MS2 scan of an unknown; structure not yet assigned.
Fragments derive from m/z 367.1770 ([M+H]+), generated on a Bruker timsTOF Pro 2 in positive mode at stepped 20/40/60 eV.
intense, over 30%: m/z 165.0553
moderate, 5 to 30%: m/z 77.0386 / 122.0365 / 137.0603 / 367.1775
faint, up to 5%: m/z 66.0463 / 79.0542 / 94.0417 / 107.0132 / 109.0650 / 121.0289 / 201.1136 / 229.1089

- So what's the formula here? C20H22N4O3
- Proposed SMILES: COc1ccc(C(=O)N2CCC(c3nnc4ccccn34)CC2)cc1OC
